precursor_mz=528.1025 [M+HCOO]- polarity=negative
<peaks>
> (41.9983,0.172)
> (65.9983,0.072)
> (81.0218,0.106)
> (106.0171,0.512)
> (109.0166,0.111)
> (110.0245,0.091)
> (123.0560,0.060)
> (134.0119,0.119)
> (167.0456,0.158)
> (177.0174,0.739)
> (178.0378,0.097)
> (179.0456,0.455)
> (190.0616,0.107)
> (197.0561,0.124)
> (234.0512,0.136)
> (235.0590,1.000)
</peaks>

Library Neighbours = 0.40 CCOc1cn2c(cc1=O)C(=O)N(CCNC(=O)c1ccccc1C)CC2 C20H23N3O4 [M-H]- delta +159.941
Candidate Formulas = C29H19ClFNO3 (+1.1 ppm), C13H25Cl2F2N7O4S (+1.9 ppm), C24H19F2N3O4S (-4.4 ppm), C18H21ClF3N3O7 (+4.7 ppm); 197 CHNOPSFCl formulas within 5 ppm
Formula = C24H19F2N3O4S
Name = Baloxavir
Smiles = c1(F)ccc2c(c1F)CSc1ccccc1C2N1C2COCCN2C(=O)c2c(O)c(=O)ccn21
Instrument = Orbitrap ID-X, MSn scans merged into one pseudo-MS2
Collision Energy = stepped or merged NCE 15/20/40/60
